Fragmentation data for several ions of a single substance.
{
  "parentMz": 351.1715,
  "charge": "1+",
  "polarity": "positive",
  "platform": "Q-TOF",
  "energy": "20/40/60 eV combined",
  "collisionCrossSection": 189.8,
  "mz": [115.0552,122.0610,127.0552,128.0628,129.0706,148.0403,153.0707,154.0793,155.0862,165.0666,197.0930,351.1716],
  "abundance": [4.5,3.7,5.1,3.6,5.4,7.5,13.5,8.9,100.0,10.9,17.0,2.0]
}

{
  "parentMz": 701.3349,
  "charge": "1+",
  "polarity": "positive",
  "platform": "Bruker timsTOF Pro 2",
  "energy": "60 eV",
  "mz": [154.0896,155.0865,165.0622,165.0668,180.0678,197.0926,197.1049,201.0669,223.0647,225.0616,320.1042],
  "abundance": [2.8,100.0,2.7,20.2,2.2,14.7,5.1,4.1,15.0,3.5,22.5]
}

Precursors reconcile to 350.1642 from 351.1715 as [M+H]+, 350.1638 from 701.3349 as [2M+H]+.
- Formula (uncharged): C21H22N2O3
- Annotate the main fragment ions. from the [M+H]+ precursor, 197.0930 C9H13N2O3+; 165.0666 C8H9N2O2+; 155.0862 C12H11+; 154.0793 C12H10+; 153.0707 C12H9+
- 2D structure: c1(C)[nH]c(C(=O)OC)c(C)c1C(=O)NC(C)c1ccc2ccccc2c1
